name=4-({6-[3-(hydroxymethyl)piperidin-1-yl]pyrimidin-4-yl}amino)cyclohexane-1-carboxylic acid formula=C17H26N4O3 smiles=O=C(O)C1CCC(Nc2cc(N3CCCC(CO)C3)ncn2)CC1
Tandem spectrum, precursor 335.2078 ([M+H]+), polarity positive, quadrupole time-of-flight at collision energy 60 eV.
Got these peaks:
Big peaks (>30%): 209.140 81.070 | Mid-size peaks (5-30%): 123.067 137.083 177.113 95.060 79.054 124.074 191.129 149.083 163.097 111.067
CCS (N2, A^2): 183.9
